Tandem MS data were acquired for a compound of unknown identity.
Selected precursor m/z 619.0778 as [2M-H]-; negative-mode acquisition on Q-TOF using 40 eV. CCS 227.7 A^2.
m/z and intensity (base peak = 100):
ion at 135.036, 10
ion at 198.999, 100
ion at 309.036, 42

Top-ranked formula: C13H11FN2O4S. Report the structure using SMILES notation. N#Cc1ccc(S(=O)(=O)NC2C=CC(C(=O)O)C2)cc1F.
